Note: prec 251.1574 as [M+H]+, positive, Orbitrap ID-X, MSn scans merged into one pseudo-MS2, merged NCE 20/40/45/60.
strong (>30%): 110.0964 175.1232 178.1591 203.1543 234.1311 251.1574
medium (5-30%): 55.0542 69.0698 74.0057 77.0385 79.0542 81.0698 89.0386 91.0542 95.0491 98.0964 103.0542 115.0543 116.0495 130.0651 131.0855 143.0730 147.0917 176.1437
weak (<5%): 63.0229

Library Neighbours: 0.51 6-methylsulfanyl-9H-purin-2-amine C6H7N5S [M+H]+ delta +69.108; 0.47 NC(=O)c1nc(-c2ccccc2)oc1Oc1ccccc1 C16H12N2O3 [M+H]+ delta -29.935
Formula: C14H22N2S
Neutral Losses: H3N (ammonia) to 234.1311; CH4S (methanethiol) to 203.1543
Smiles: CSC1=NC2(CCCCC2)C2=C(CCCC2)N1
